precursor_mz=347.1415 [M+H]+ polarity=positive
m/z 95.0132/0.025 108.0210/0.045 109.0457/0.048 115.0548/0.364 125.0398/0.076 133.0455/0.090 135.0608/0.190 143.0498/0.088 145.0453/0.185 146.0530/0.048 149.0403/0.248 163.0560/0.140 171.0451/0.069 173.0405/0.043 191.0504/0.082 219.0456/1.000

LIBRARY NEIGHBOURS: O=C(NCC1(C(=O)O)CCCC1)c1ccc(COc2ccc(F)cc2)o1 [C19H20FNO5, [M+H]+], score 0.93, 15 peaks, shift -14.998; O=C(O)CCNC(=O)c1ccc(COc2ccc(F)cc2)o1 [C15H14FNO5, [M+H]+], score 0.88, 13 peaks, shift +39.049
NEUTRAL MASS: 346.1329
FORMULA: C18H19FN2O4
FRAGMENTS: 219.0456 C12H8FO3+; 163.0560 C10H8FO+; 145.0453 C10H6F+
DIAGNOSTIC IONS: 109.0457 = fluorobenzyl
SMILES: CC1C(=O)NCCCN1C(=O)c1ccc(COc2ccc(F)cc2)o1
INSTRUMENT: Bruker timsTOF Pro 2
COLLISION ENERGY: 60 eV
CCS: 178.2
